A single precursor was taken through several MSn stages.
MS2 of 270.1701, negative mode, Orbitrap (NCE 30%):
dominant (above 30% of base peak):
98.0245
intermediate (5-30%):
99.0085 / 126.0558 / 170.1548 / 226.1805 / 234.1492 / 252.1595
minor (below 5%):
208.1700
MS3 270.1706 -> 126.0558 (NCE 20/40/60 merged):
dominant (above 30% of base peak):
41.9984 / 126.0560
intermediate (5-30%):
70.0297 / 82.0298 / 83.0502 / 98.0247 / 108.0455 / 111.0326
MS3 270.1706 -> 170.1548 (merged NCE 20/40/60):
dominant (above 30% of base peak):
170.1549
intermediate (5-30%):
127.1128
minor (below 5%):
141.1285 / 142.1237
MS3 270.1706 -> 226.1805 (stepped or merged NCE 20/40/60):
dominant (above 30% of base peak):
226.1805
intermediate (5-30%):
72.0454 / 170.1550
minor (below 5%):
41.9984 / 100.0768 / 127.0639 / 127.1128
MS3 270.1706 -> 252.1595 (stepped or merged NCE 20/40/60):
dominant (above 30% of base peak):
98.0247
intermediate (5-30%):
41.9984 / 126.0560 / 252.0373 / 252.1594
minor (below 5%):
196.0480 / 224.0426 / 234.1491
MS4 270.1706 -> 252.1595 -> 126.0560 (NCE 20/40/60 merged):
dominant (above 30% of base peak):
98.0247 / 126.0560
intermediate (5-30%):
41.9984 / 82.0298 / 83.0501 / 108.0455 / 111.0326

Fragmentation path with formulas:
C14H24NO4- -(C8H16O2)-> C6H8NO2-
C14H24NO4- -(C4H4O3)-> C10H20NO-
C14H24NO4- -(CO2)-> C13H24NO2-
C14H24NO4- -(H2O)-> C14H22NO3- -(C8H14O)-> C6H8NO2-
Q: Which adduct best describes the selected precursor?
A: [M-H]-
Q: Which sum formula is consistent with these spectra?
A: C14H25NO4
Q: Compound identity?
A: 4-oxo-4-(3-oxodecan-2-ylamino)butanoic acid
Q: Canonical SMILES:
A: CCCCCCCC(=O)C(C)NC(=O)CCC(=O)O
